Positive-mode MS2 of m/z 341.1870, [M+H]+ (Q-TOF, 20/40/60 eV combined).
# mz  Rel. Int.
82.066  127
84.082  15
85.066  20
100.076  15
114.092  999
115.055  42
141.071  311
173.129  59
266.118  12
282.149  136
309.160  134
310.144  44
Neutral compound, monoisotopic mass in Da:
340.1787
PRECURSOR_FORMULA:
C20H25N2O3+
Major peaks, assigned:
282.149 C18H20NO2+; 141.071 C11H9+; 114.092 C6H12NO+
Peak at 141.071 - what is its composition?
C11H9+
Going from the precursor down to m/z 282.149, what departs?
C2H5NO
Formula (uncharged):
C20H24N2O3
Compute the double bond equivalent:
10
What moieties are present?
amide, methoxy, benzene ring, pyrrolidine
Connectivity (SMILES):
CNC(=O)C1(COC)CCCN1C(=O)Cc1cccc2ccccc12
